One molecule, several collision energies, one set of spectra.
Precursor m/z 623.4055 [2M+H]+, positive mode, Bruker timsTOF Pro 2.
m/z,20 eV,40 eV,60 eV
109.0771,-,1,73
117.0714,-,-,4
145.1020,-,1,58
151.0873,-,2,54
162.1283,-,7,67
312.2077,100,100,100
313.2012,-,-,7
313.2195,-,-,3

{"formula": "C19H25N3O", "smiles": "Cc1n[nH]c(C)c1CCC(=O)N1CC(C)CC1c1ccccc1", "name": "3-(3,5-dimethyl-1H-pyrazol-4-yl)-1-(4-methyl-2-phenylpyrrolidin-1-yl)propan-1-one"}
